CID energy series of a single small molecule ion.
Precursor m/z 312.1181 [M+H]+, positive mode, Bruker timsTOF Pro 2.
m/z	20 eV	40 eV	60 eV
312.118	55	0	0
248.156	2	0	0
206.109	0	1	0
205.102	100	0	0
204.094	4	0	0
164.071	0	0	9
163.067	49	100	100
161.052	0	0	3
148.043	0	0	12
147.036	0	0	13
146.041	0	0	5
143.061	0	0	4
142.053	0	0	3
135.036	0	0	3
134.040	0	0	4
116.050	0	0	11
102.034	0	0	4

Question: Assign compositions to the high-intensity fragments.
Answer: 163.067 C9H8FN2+, 148.043 C5H10NO2S+, 147.036 C8H4FN2+
Question: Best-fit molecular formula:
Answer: C14H18FN3O2S
Question: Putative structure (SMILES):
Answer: C1CN(S(=O)(=O)CCC)CCN1c1ccc(C#N)cc1F
Question: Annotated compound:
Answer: 3-fluoro-4-[4-(propane-1-sulfonyl)piperazin-1-yl]benzonitrile
